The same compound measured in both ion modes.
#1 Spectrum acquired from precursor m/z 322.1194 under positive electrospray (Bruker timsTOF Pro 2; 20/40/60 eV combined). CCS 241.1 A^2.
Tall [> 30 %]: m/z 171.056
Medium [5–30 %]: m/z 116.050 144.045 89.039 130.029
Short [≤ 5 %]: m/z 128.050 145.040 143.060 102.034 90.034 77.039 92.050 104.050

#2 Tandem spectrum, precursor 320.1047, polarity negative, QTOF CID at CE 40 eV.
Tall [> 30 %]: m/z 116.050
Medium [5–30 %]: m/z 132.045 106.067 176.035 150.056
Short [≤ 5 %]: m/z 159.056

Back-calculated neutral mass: 321.1121 from 322.1194 as [M+H]+, 321.1120 from 320.1047 as [M-H]-.
- Elemental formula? C18H15N3O3
- Can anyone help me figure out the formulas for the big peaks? from the [M+H]+ precursor, 171.056 C10H7N2O+; 144.045 C9H6NO+; 130.029 C8H4NO+; 116.050 C8H6N+; 89.039 C7H5+
- Identify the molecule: 4-methyl-3-[2-(1H-pyrazol-1-yl)benzamido]benzoic acid
- Assigned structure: Cc1ccc(C(=O)O)cc1NC(=O)c1ccccc1-n1cccn1
